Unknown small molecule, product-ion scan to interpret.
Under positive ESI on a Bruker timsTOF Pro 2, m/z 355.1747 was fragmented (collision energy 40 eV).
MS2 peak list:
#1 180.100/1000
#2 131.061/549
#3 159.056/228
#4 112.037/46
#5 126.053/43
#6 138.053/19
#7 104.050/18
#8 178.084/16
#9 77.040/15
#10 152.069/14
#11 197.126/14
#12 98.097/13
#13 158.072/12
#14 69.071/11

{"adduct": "[M+H]+", "neutral_mass": "354.1667", "precursor_ion": "C17H22F3N4O+", "fragments": "180.100 C8H13F3N+; 159.056 C9H7N2O+; 131.061 C8H7N2+; 126.053 C4H7F3N+; 112.037 C3H5F3N+", "formula": "C17H21F3N4O", "rdbe": "8", "groups": "amide; tertiary amine; benzene ring; piperidine; pyrazole; trifluoromethyl", "smiles": "O=C(Cc1n[nH]c2ccccc12)NCC1CCN(CC(F)(F)F)CC1", "name": "2-(1H-indazol-3-yl)-N-{[1-(2,2,2-trifluoroethyl)piperidin-4-yl]methyl}acetamide"}
